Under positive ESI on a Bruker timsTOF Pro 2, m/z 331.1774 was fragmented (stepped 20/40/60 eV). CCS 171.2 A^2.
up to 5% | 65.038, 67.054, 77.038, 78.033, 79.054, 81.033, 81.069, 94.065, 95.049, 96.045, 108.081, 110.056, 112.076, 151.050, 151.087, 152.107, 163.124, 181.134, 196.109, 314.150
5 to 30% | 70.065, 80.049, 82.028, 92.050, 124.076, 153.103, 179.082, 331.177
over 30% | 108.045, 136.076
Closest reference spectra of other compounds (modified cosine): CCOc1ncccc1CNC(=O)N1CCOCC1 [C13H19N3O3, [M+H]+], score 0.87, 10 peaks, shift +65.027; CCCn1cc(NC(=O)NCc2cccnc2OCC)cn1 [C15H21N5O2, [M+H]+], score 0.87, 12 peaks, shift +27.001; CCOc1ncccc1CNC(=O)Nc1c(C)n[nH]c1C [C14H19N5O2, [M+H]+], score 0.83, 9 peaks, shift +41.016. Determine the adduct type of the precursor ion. [M+H]+. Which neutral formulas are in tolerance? C10H22N10OS (+0.7 ppm), C16H30Cl2F2 (+2.6 ppm), C16H27ClN2O3 (-2.7 ppm), C17H22N4O3 (+2.8 ppm); 37 CHNOPSFCl formulas within 10 ppm. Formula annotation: C17H22N4O3. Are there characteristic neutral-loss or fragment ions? 70.065 = pyrrolinium (proline/pyrrolidine immonium). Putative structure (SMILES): CCOc1ncccc1CNC(=O)N1CCCC1c1cc(C)no1.
